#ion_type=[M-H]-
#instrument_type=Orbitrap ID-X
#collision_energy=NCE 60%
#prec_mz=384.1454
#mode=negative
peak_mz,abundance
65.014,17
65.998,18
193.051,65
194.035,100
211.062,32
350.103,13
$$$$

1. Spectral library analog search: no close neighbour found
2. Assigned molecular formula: C22H19N5O2
3. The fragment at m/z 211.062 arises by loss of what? C11H11NO
4. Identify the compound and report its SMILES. Cc1ccc(C(=O)NC2CC2)cc1-n1ncc(C(=O)c2cccc(C#N)c2)c1N
5. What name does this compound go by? Acumapimod
